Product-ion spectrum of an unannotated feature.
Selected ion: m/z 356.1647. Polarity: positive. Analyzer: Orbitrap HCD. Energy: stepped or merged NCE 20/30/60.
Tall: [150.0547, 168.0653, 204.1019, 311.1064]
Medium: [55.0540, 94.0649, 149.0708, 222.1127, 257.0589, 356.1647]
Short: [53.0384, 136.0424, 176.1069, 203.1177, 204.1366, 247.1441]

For [M+H]+ the neutral molecule weighs 356.1647 - 1.0073 = 355.1574.
Exam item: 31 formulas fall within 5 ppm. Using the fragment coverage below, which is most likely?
C16H23ClFN5O -0.3 ppm, 96%
C16H25N3O4S +2.4 ppm, 100%
C21H22FNO3 -2.7 ppm, 90%
C19H22ClN5 +3.0 ppm, 76%
C11H26ClN7O2S +4.8 ppm, 77%
Top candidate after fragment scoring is C16H25N3O4S at +2.4 ppm with RDBE 6.
How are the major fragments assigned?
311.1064 C14H19N2O4S+, loss of dimethylamine or ethylamine (C2H7N)
257.0589 C10H13N2O4S+, loss of C6H13N
204.1019 C12H14NO2+, loss of C4H12N2O2S
203.1177 C12H15N2O+, loss of C4H11NO3S
150.0547 C8H8NO2+, loss of C8H18N2O2S
149.0708 C8H9N2O+, loss of C8H17NO3S
94.0649 C6H8N+, loss of C10H18N2O4S
55.0540 C4H7+, loss of C12H19N3O4S
Chemical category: Organoheterocyclic compounds > Pyridines and derivatives > Pyridinecarboxylic acids and derivatives
Verdict: Cc1cc(C)n(CC2CC2)c(=O)c1C(=O)NCCS(=O)(=O)N(C)C (formula C16H25N3O4S).
